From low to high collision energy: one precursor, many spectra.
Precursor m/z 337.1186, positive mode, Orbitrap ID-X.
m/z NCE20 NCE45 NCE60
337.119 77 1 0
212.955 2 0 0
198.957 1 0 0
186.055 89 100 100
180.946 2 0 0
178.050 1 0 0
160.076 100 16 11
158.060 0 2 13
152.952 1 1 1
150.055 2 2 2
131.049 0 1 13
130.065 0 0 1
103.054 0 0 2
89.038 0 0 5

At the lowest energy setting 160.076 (C10H10NO+) is the base peak; at the highest, 186.055 (C11H8NO2+) is.
Adduct	[M+H]+
Fragments	186.055 C11H8NO2+; 160.076 C10H10NO+; 158.060 C10H8NO+
Formula	C19H16N2O4
Smiles	c1c(C(=O)Nc2ccc3c(c2)OCCO3)c2ccccc2c(=O)n1C
Name	CeMMEC1
